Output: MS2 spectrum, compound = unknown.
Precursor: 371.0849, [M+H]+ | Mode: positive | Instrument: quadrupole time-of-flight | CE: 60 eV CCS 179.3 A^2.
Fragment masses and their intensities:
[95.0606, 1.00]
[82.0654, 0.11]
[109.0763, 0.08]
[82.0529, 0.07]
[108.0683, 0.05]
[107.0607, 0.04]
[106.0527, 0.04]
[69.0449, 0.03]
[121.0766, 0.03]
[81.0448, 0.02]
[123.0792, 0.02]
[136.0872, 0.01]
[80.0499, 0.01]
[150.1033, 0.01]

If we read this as [M+H]+, the neutral should be 371.0849 - 1.0073 = 370.0776 Da.
Of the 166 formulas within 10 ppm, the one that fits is C14H18N4O4S2 (+1.8 ppm, RDBE 8).
Fragment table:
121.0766 C7H9N2+, loss of C7H10N2O4S2
109.0763 C6H9N2+, loss of C8H10N2O4S2
108.0683 C6H8N2+, loss of C8H11N2O4S2
107.0607 C6H7N2+, loss of C8H12N2O4S2
106.0527 C6H6N2+, loss of C8H13N2O4S2
95.0606 C5H7N2+, loss of C9H12N2O4S2
82.0654 C5H8N+, loss of C9H11N3O4S2
82.0529 C4H6N2+, loss of C10H13N2O4S2
69.0449 C3H5N2+, loss of C11H14N2O4S2
Compound: N1(S(=O)(=O)c2cccc(S(N)(=O)=O)c2)CCC(c2ncc[nH]2)CC1; Formula: C14H18N4O4S2
